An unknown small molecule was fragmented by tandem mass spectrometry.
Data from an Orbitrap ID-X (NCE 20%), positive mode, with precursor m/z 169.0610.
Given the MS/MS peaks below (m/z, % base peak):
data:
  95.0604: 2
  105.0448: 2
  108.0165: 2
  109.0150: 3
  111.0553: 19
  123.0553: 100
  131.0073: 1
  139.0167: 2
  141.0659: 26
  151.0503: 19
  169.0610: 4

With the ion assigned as [M+H]+, the free molecule has mass 169.0610 - 1.0073 = 168.0537.
Mass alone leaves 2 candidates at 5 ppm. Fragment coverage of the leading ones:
C7H8N2O3 +1.4 ppm, 96%
C5H10F2N2S +2.7 ppm, 0%
m/z 123.0553 is explained by C7H8N2O3 as C6H7N2O+; no subformula of C5H10F2N2S matches it.
Note: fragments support C7H8N2O3 best. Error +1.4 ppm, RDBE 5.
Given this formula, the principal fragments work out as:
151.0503 C7H7N2O2+, loss of water (H2O)
141.0659 C6H9N2O2+, loss of carbon monoxide (CO)
123.0553 C6H7N2O+, loss of formic acid (or H2O + CO) (CH2O2)
111.0553 C5H7N2O+, loss of C2H2O2
Annotation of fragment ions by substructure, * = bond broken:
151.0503 *C(=O)Cn1nc(C)ccc1=O
123.0553 *Cn1nc(C)ccc1=O
111.0553 *n1nc(C)ccc1=O
Our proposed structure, O=c1ccc(C)nn1CC(=O)O, matches the formula C7H8N2O3.
